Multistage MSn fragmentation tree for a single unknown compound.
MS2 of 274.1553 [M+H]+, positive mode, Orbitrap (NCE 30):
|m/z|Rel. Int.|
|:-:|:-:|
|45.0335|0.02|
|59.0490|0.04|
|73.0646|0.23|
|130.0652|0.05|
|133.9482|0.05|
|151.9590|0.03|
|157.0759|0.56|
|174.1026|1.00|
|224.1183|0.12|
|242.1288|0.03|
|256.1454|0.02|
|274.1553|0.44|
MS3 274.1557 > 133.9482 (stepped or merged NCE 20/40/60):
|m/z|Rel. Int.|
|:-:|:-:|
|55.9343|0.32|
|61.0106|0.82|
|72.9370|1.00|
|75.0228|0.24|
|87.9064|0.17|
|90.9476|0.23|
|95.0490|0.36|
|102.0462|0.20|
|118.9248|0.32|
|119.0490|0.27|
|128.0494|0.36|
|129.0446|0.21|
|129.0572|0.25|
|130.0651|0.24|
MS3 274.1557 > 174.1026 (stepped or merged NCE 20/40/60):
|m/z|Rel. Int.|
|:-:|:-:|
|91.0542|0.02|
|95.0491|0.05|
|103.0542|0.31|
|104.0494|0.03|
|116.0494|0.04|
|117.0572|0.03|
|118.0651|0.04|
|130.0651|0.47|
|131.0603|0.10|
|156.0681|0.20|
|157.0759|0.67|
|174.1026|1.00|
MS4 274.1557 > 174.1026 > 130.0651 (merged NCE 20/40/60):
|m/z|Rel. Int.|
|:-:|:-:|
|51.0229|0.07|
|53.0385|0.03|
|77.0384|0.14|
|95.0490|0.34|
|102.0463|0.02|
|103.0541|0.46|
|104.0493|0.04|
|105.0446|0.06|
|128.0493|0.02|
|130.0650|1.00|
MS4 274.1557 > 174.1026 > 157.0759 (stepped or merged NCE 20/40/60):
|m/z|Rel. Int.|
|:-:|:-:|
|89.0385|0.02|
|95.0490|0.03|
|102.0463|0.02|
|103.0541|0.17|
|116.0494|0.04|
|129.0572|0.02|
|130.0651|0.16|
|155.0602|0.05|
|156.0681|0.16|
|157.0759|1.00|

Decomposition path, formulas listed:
C15H20N3O2+ -(C5H8O2)-> C10H12N3+ -(CH4N2)-> C9H8N+
C15H20N3O2+ -(C5H8O2)-> C10H12N3+ -(H3N)-> C10H9N2+
Formula: C15H19N3O2
Smiles: COCC(C)C(=O)NCc1ccccc1-n1ccnc1
